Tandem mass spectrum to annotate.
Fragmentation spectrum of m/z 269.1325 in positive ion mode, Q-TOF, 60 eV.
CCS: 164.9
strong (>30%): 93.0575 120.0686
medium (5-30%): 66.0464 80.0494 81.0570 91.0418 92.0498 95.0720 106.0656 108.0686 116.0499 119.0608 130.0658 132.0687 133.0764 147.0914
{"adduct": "[M+H]+", "formula": "C13H20N2O2S", "smiles": "CS(=O)(=O)Nc1cccc(N2CCCCCC2)c1"}
